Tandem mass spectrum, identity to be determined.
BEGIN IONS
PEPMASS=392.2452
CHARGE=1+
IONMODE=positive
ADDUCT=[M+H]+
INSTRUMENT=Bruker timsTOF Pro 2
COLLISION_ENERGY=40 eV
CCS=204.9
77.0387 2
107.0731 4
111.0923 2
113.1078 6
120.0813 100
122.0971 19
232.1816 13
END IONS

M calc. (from [M+H]+): 392.2452 - 1.0073 = 391.2379 Da
Accurate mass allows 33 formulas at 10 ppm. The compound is C23H29N5O (+1.8 ppm, 12 rings plus double bonds).
The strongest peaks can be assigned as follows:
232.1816 C14H22N3+, loss of C9H8N2O
122.0971 C8H12N+, loss of C15H18N4O
120.0813 C8H10N+, loss of C15H20N4O
113.1078 C6H13N2+, loss of C17H17N3O
107.0731 C7H9N+, loss of C16H21N4O
Substructures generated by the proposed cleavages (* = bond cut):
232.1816 *C(C)N1CCN(Cc2ccc(C)nc2C)CC1
122.0971 *Cc1ccc(C)nc1C
120.0813 *Cc1ccc(C)nc1C
113.1078 *C(C)N1CCN(*)CC1
The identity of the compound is Cc1ccc(-c2noc(C(C)N3CCN(Cc4ccc(C)nc4C)CC3)n2)cc1, formula C23H29N5O.
